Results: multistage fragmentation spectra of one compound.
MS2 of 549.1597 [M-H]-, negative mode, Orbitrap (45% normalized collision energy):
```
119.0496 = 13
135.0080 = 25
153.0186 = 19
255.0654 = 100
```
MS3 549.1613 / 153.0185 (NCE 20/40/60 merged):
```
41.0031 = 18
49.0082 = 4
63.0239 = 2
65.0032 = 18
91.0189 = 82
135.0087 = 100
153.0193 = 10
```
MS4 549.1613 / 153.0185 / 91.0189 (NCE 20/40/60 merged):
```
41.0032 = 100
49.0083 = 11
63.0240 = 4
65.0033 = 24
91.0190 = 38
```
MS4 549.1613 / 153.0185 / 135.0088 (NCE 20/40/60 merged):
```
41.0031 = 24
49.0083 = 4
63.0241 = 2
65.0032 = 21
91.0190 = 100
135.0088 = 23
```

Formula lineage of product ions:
C26H29O13-, minus C19H24O9 gives C7H5O4-, minus CH2O3 gives C6H3O-
C26H29O13-, minus C19H24O9 gives C7H5O4-, minus H2O gives C7H3O3-
- Which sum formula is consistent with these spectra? C26H30O13
- In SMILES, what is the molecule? O=C(C=Cc1ccc(OC2OC(CO)C(O)C(O)C2OC2OCC(O)(CO)C2O)cc1)c1ccc(O)cc1O
- Putative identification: Isoliquiritin apioside
- Detected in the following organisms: Glycyrrhiza uralensis, Glycyrrhiza inflata, among others
